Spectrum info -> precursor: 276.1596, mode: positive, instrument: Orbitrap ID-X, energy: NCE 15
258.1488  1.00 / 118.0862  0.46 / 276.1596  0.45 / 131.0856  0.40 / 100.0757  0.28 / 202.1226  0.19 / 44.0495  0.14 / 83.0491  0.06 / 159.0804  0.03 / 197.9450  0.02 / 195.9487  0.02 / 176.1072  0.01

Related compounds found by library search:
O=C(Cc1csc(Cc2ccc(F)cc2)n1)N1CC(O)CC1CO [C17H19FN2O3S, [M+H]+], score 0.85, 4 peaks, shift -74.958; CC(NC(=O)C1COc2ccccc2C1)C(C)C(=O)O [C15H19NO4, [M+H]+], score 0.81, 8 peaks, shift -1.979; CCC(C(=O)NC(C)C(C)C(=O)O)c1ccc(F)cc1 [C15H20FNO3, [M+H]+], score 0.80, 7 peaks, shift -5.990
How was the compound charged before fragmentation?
[M+H]+
Anyone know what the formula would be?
C16H21NO3
Assign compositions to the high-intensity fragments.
258.1488 C16H20NO2+; 202.1226 C13H16NO+; 131.0856 C10H11+; 118.0862 C5H12NO2+; 100.0757 C5H10NO+; 83.0491 C5H7O+; 44.0495 C2H6N+
Sum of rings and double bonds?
7
What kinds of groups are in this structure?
carboxylic acid; amide; benzene ring
State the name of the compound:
2-methyl-3-[(1,2,3,4-tetrahydronaphthalen-2-yl)formamido]butanoic acid
Structural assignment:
O=C(NC(C)C(C)C(=O)O)C1CCc2ccccc2C1
